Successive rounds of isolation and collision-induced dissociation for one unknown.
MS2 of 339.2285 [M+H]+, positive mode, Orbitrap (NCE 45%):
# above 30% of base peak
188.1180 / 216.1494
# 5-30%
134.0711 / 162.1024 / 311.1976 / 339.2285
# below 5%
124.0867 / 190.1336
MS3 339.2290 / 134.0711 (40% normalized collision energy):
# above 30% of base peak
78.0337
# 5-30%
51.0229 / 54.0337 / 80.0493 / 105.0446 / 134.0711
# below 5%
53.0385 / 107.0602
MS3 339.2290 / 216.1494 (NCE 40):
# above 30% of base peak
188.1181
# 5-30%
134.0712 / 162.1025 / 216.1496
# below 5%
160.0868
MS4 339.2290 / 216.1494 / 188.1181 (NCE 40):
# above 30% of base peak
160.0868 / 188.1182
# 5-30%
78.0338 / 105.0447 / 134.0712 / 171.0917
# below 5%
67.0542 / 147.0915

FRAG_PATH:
C19H27N6+, minus C12H19N3 gives C7H8N3+
C19H27N6+, minus C6H9N3 gives C13H18N3+, minus C2H4 gives C11H14N3+
Molecular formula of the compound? C19H26N6. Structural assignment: C1CCC(N(C)c2ncc(C)cn2)CN1c1cc(C2CCC2)ncn1.
